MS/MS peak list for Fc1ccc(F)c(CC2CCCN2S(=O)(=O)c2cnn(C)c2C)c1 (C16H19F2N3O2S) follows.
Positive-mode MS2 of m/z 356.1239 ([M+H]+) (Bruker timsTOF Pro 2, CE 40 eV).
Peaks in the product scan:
159.0226	100
127.0357	58	C7H5F2+
196.0935	22	C11H12F2N+
113.0713	16
96.0686	12	C5H8N2+
153.0515	10	C9H7F2+
111.0557	10
95.0607	8	C5H7N2+
97.0763	7	C5H9N2+
356.1239	5	C16H20F2N3O2S+
198.1094	5	C11H14F2N+
70.0657	4	C4H8N+
161.0384	4
228.0807	2	C9H14N3O2S+
188.0491	2	C6H10N3O2S+
168.0622	2	C9H8F2N+
Ion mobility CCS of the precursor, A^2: 170.8
